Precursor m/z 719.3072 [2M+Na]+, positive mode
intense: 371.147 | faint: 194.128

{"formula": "C20H20N4O2", "fragments": "371.147 C20H20N4NaO2+", "smiles": "N(C(=O)c1c[nH]c2ncccc12)C(Cc1ccccc1)C(=O)NC1CC1", "instrument": "Bruker timsTOF Pro 2", "collision_energy": "20/40/60 eV combined", "ccs": "264.8"}
